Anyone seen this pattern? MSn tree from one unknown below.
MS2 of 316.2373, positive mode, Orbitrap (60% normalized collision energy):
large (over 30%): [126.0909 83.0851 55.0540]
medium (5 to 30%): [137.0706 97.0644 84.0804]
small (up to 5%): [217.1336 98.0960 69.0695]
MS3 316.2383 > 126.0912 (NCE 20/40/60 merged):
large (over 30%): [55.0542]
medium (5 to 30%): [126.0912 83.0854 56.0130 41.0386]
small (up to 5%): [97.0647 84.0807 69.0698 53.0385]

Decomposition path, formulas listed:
C19H30N3O+ -(C12H18N2)-> C7H12NO+
{"adduct": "[M+H]+", "formula": "C19H29N3O", "smiles": "Cc1c(C)cccc1N1CCN(C(=O)N2CCC(C)CC2)CC1"}
